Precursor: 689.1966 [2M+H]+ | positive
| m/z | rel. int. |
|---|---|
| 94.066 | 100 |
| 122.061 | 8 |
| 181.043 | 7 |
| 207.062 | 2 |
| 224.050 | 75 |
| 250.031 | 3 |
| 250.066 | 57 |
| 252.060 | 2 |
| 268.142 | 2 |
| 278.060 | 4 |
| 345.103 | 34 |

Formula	C16H16N4O3S
Fragments	181.043 C8H9N2OS+; 122.061 C7H8NO+; 94.066 C6H8N+
Smiles	Cc1oc(C(N)=O)cc1-c1csc(NC(=O)C(C)n2cccc2)n1
Instrument	Bruker timsTOF Pro 2
Collision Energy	60 eV
Ccs	250.1
